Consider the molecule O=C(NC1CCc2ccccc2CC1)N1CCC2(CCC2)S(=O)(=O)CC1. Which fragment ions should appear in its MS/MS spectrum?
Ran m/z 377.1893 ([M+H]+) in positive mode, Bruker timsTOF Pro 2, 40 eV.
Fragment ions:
Peak m/z: 82.0658,97.0889,104.0167,110.0275,122.0273,125.1200,145.1016,190.0900
relative abundance: 4.9,6.7,24.5,10.2,94.9,2.8,8.8,100.0
